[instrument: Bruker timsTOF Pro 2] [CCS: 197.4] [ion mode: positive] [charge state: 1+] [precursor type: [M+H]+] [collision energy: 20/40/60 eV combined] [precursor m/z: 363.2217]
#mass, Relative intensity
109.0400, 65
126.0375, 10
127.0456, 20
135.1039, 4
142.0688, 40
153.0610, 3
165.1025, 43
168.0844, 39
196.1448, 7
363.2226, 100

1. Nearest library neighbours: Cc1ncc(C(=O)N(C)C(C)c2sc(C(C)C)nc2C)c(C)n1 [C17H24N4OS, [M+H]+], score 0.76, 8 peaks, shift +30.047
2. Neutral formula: C19H30N4OS
3. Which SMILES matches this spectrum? CCC(C)n1nc(C(=O)N(C)C(C)c2sc(C(C)C)nc2C)cc1C
